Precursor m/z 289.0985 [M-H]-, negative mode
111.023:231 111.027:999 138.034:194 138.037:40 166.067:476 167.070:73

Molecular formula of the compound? C15H15FN2O3. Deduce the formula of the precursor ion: C15H14FN2O3-. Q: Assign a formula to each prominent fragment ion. 166.067 C9H9FNO-, 111.027 C6H4FO-, 111.023 C9H3-. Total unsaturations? 9. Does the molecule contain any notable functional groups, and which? urea, benzene ring, furan, aryl fluoride. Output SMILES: O=C(NCc1ccoc1)NC1CCOc2ccc(F)cc21. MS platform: Bruker timsTOF Pro 2. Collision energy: 20/40/60 eV combined. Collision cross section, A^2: 166.1.
